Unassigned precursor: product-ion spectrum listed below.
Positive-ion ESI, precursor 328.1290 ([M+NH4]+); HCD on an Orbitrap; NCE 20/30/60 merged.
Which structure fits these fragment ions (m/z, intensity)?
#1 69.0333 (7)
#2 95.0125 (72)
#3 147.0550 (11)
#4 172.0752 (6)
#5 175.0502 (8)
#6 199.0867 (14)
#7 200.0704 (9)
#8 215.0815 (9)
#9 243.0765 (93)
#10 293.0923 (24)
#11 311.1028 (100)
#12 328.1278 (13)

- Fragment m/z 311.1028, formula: C17H15N2O4+
- Best-fit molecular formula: C17H14N2O4
- Ring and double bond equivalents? 12
- What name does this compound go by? N-[5-(2-furoylamino)-2-methylphenyl]-2-furamide
- SMILES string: Cc1ccc(NC(=O)c2ccco2)cc1NC(=O)c1ccco1
